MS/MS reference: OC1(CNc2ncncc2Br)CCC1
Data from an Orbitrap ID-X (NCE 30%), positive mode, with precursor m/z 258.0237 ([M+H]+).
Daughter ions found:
> 240.013;1000 "C9H11BrN3+"
> 173.966;823 "C4H5BrN3+"
> 160.087;468 "C9H10N3+"
> 258.024;340 "C9H13BrN3O+"
> 67.054;114 "C5H7+"
> 213.002;94
> 107.060;89
> 161.095;58 "C9H11N3+"
> 222.987;57 "C9H8BrN2+"
> 134.084;56
> 133.076;39
> 185.966;20 "C5H5BrN3+"
